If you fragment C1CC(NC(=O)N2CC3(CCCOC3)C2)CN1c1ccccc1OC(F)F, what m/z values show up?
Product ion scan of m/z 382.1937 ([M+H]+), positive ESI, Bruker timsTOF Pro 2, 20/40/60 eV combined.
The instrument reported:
128.108:228[C7H14NO+] 144.081:59 152.051:33 170.061:35 172.077:175 187.088:26 192.083:36 212.089:217[C11H12F2NO+] 215.083:32 223.145:34 235.089:489 255.095:999[C12H13F2N2O2+] 382.194:885[C19H26F2N3O3+]
